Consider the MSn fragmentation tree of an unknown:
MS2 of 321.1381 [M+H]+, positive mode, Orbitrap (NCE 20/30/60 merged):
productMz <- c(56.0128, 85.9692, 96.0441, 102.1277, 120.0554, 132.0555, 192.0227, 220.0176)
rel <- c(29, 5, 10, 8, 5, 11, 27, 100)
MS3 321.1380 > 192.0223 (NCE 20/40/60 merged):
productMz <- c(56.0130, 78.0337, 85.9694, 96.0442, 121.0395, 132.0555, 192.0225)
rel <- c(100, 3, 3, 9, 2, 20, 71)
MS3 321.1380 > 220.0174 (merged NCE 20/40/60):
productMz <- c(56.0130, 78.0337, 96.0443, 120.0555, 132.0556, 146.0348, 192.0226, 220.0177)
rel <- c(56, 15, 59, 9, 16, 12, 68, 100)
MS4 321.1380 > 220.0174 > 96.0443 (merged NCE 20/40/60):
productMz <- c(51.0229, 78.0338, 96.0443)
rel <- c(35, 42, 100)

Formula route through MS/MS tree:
C15H21N4O2S+ -(C7H15NO)-> C8H6N3OS+
C15H21N4O2S+ -(C6H15N)-> C9H6N3O2S+ -(C4N2OS)-> C5H6NO+
1. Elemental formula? C15H20N4O2S
2. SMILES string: CC(C)N(C(=O)CSc1nc(=O)n2ccccc2n1)C(C)C
